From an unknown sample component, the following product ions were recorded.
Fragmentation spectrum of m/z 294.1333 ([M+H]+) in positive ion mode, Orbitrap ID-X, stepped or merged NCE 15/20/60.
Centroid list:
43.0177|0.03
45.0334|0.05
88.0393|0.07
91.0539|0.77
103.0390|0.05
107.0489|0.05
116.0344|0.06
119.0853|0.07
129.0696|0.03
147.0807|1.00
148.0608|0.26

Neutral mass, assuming [M+H]+: 294.1333 - 1.0073 = 293.1260 Da.
Of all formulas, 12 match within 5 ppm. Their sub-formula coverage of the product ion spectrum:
C15H19NO5 -1.0 ppm, 100%
C9H20N5O4P +2.5 ppm, 100%
C8H16FN7O4 +4.2 ppm, 100%
C6H18F3N7OS +5.0 ppm, 84%
Candidate C15H19NO5 preferred (-1.0 ppm, RDBE 7); candidates such as C9H20N5O4P achieve the same coverage only with more heteroatom kinds.
The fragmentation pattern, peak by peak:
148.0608 C5H10NO4+, loss of C10H10O
147.0807 C10H11O+, loss of C5H9NO4
119.0853 C9H11+, loss of C6H9NO5
116.0344 C4H6NO3+, loss of C11H14O2
103.0390 C4H7O3+, loss of C11H13NO2
91.0539 C7H7+, loss of C8H13NO5; benzyl/tropylium
88.0393 C3H6NO2+, loss of C12H14O3
Spectrum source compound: COC(=O)COCC(=O)NC1CC(C)Oc2ccccc21, C15H19NO5.
Caveat: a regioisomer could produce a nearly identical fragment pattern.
